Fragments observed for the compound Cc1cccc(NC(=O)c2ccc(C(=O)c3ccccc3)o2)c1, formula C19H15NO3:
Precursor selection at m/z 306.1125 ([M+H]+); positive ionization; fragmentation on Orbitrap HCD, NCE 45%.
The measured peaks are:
(95.0124, 0.64)[C5H3O2+] (105.0331, 0.97)[C7H5O+] (106.0648, 0.14)[C7H8N+]
(109.0645, 0.11) (144.0806, 0.18)[C10H10N+] (146.0598, 0.12)
(199.0390, 1.00)[C12H7O3+] (228.0659, 0.20)[C13H10NO3+]
